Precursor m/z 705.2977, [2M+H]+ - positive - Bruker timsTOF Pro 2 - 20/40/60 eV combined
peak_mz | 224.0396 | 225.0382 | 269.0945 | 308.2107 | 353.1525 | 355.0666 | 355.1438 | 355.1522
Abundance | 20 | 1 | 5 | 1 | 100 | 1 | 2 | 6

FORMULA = C17H24N2O4S
FRAGMENTS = 353.1525 C17H25N2O4S+; 269.0945 C12H17N2O3S+
GROUPS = amide, sulfonamide, benzene ring
SMILES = CCN(CC1CCCO1)C(=O)c1ccc(S(=O)(=O)NC2CC2)cc1
